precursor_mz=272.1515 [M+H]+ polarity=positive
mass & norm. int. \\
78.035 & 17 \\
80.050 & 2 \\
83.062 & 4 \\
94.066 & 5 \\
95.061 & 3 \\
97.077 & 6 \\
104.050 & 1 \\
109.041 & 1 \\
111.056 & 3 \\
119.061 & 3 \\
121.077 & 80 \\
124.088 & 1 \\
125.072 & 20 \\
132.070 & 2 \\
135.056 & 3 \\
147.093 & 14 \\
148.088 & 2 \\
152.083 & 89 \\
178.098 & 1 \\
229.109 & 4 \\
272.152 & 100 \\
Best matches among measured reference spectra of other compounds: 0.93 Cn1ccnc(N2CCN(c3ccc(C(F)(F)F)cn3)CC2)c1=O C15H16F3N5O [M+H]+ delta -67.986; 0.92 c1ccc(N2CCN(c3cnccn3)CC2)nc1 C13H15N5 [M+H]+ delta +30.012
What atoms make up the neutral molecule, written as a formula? C14H17N5O
Assign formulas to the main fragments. 152.083 C7H10N3O+, 147.093 C9H11N2+, 121.077 C7H9N2+, 83.062 C4H7N2+, 78.035 C5H4N+
Contained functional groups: pyridine, piperazine
Deduced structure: Cn1ccnc(N2CCN(c3ccccn3)CC2)c1=O
MS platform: Bruker timsTOF Pro 2
Collision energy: 20/40/60 eV combined
Collision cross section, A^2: 156.5
